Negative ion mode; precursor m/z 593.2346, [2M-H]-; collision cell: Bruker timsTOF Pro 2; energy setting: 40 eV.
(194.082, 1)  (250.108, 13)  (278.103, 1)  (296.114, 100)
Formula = C14H19NO6
Precursor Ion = C28H37N2O12-
Groups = carboxylic acid, amide, alcohol, methoxy, benzene ring
Smiles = COc1cc(C(=O)NCC(C)(O)C(=O)O)cc(OC)c1C
